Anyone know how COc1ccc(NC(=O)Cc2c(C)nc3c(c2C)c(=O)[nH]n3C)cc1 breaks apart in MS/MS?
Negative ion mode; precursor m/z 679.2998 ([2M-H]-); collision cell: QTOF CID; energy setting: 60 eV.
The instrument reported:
pico 175.0755 intens. 41;
pico 190.0971 intens. 100 "C10H12N3O-";
pico 216.0791 intens. 6 "C11H10N3O2-"
CCS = 261.1
